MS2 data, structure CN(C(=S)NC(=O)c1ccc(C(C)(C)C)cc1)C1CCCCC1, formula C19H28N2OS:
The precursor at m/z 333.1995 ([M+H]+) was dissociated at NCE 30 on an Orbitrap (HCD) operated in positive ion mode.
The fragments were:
{"x": [74.0057,83.0853,114.1275,156.0839,161.0959,178.1225,251.1210], "int": [1000,150,36,195,298,245,96]}
